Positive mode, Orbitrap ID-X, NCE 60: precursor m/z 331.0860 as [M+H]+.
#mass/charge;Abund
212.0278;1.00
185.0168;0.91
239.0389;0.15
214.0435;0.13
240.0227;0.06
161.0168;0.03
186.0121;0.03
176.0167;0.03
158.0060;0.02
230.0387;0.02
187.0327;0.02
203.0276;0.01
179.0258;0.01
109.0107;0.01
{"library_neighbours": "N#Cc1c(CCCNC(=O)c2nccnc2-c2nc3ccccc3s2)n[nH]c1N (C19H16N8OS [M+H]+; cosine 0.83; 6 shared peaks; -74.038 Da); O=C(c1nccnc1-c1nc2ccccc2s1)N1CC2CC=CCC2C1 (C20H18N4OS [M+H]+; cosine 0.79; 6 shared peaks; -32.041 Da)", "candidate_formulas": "C15H14N4O3S (+0.2 ppm), C17H15ClF4 (-3.4 ppm), C10H9F3N8O2 (-4.0 ppm); 42 CHNOPSFCl formulas within 5 ppm", "formula": "C15H14N4O3S", "precursor_ion": "C15H15N4O3S+", "fragments": "240.0227 C12H6N3OS+, 239.0389 C12H7N4S+, 214.0435 C11H8N3S+, 212.0278 C11H6N3S+", "smiles": "O=C(NC(CO)CO)c1nccnc1-c1nc2ccccc2s1"}
